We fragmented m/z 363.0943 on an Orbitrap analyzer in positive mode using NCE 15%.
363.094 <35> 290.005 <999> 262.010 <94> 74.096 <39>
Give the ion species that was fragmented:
[M+H]+
Candidate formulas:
C16H18N4O2S2 (-0.3 ppm), C10H17F3N4O5S (-0.4 ppm), C26H15Cl (+2.2 ppm), C14H23N2O3PS2 (-4.8 ppm); 66 CHNOPSFCl formulas within 5 ppm
Elemental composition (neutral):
C16H18N4O2S2
Main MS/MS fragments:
290.005 C12H8N3O2S2+, 262.010 C11H8N3OS2+, 74.096 C4H12N+
Structure, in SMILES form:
CCN(CC)C(=O)Cn1nc(-c2cccs2)c2sc(C)nc2c1=O
